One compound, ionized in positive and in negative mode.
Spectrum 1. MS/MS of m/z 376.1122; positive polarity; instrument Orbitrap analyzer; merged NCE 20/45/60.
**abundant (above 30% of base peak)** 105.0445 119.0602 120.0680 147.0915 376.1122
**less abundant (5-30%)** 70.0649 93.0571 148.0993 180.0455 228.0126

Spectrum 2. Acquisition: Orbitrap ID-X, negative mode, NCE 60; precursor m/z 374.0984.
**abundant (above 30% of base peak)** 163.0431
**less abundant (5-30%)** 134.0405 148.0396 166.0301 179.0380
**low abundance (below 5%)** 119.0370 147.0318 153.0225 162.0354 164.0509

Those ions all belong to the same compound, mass 375.1049 from 376.1122 as [M+H]+; 375.1057 from 374.0984 as [M-H]-.
- Formula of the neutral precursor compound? C18H18FN3O3S
- Which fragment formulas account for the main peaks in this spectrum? from the [M-H]- precursor, 134.0405 C8H5FN-
- In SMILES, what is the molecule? O=C1CCc2cc(S(=O)(=O)N3CCCC3c3cccnc3)c(F)cc2N1
- What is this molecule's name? 7-fluoro-6-{[2-(pyridin-3-yl)pyrrolidin-1-yl]sulfonyl}-1,2,3,4-tetrahydroquinolin-2-one
